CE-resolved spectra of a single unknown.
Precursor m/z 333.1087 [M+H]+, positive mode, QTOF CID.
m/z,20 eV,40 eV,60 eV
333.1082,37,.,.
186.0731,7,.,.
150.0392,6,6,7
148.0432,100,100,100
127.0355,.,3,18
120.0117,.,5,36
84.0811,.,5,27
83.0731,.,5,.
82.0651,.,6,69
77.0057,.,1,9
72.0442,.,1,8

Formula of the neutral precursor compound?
C14H18F2N2O3S
What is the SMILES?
CN1CCS(=O)(=O)CC1CC(=O)NCc1cc(F)ccc1F
Identify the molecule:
N-[(2,5-difluorophenyl)methyl]-2-(4-methyl-1,1-dioxo-1lambda6-thiomorpholin-3-yl)acetamide
